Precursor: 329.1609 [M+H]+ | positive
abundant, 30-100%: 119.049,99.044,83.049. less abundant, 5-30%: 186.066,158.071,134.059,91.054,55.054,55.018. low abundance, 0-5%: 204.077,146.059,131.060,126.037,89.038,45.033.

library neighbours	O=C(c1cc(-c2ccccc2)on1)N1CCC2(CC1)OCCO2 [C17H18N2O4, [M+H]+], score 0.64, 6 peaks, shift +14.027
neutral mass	328.1535
formula	C17H20N4O3
diagnostic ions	91.054 = benzyl/tropylium
rdbe	10
class	Piperidines
name	8-{3-[(1H-1,2,4-TRIAZOL-1-YL)METHYL]BENZOYL}-1,4-DIOXA-8-AZASPIRO[4.5]DECANE
smiles	O=C(c1cccc(Cn2cncn2)c1)N1CCC2(CC1)OCCO2
instrument	Orbitrap ID-X
collision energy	NCE 60%
